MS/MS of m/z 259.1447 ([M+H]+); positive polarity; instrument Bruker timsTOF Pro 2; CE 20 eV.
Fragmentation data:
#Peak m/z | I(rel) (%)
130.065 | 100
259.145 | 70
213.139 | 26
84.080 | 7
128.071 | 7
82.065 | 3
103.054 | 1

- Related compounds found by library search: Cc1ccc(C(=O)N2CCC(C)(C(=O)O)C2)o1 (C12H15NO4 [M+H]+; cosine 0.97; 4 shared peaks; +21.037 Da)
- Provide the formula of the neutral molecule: C15H18N2O2
- Neutral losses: CH2O2 (formic acid (or H2O + CO)) to 213.139
- Structure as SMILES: Cc1ccc(CN2CCCC2(C)C(=O)O)cc1C#N
